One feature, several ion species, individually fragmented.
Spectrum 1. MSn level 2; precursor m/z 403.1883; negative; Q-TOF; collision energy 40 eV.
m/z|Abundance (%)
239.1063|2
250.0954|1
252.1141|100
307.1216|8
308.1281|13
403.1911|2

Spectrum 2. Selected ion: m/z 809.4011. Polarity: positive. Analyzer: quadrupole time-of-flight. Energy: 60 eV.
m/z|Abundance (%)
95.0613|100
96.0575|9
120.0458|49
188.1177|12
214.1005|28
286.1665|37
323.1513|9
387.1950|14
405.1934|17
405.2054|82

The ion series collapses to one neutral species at 404.1956 from 403.1883 as [M-H]-; 404.1969 from 809.4011 as [2M+H]+.
{"formula": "C22H24N6O2", "fragments": "from the [2M+H]+ precursor, 323.1513 C18H19N4O2+; 188.1177 C11H14N3+; 120.0458 C7H6NO+; 96.0575 C4H6N3+; 95.0613 C5H7N2+", "name": "4-{[(1-methyl-1H-imidazol-2-yl)methyl]amino}-N-[4-methyl-3-(2-oxoimidazolidin-1-yl)phenyl]benzamide", "smiles": "Cc1ccc(NC(=O)c2ccc(NCc3nccn3C)cc2)cc1N1CCNC1=O"}
